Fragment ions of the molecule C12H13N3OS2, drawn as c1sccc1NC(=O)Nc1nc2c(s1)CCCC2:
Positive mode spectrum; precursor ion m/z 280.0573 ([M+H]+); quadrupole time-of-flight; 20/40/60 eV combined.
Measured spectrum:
mz,intensity
67.042,3
77.039,3
79.054,6
98.007,2
100.022,44
113.042,3
127.033,8
138.996,6
153.012,15
155.064,13
181.044,100
183.041,6
280.057,3
Ion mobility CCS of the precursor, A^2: 162.3
